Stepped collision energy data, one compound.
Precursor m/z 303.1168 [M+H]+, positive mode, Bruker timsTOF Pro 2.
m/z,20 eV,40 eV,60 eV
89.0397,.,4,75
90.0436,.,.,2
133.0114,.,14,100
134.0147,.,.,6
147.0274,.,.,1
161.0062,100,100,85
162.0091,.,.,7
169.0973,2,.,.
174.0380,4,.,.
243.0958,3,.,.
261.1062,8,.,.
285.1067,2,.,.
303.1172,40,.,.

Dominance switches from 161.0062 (C9H5OS+) to 133.0114 (C8H5S+) across the collision energy range.
MS2 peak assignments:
161.0062 C9H5OS+, 133.0114 C8H5S+
Which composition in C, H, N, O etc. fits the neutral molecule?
C16H18N2O2S
Give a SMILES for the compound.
CC(=O)N1CCC(CNC(=O)c2csc3ccccc23)C1
Which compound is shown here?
N-[(1-acetylpyrrolidin-3-yl)methyl]-1-benzothiophene-3-carboxamide
